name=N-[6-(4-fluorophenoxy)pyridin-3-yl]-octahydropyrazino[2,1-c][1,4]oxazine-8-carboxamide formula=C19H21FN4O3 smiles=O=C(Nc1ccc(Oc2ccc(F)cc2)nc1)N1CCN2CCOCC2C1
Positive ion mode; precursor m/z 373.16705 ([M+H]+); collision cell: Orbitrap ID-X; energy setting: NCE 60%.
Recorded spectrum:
- large [over 30%]: 143.11768 [C7H15N2O+]
- medium [5 to 30%]: 56.04924 [C3H6N+] 58.06488 [C3H8N+] 70.06483 [C4H8N+] 86.05970 [C4H8NO+] 99.09136 [C5H11N2+] 100.07538 [C5H10NO+] 137.03432 [C6H5N2O2+] 141.10201 [C7H13N2O+] 231.05662 [C12H8FN2O2+]
- small [up to 5%]: 44.04933 [C2H6N+] 72.08045 [C4H10N+] 183.05533 [C11H7N2O+]
